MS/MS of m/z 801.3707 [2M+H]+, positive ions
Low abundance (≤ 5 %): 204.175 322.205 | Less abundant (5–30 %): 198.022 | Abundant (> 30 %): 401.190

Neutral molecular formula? C22H28N2O3S
Which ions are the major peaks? 198.022 C8H8NO3S+
What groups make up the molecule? amide; aniline nitrogen; sulfonamide; benzene ring; piperidine
SMILES: c1cc(C)ccc1CCC1CCN(C(=O)c2ccc(NS(C)(=O)=O)cc2)CC1
Instrument: Bruker timsTOF Pro 2
Energy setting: 20/40/60 eV combined
Collision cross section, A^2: 289.1
